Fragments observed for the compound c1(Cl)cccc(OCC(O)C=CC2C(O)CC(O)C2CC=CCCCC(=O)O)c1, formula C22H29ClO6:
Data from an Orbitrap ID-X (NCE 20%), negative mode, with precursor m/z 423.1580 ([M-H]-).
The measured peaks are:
Minor (0-5%)	277.142 [C16H21O4-]; 219.101 [C13H15O3-]; 215.143 [C15H19O-]
Moderate (5-30%)	379.130 [C20H24ClO5-]; 259.133 [C16H19O3-]; 233.117 [C14H17O3-]
Major (30-100%)	423.156 [C22H28ClO6-]; 295.153 [C16H23O5-]; 126.995 [C6H4ClO-]
